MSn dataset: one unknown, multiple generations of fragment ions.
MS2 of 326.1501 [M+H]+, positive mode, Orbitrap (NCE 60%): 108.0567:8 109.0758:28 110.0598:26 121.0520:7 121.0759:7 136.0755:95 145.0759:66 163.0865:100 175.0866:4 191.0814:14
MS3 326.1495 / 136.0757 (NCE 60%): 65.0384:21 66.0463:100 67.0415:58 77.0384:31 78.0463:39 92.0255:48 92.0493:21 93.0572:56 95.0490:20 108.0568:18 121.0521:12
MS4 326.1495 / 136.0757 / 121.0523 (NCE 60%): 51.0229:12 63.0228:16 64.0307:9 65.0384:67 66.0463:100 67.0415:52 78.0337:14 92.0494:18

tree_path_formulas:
C18H20N3O3+, minus C10H10N2O2 gives C8H10NO+, minus CH3 gives C7H7NO+
Question: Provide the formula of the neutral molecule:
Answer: C18H19N3O3
Question: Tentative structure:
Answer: COc1ccc(N2CC(C(=O)Nc3cc(C)ccn3)CC2=O)cc1
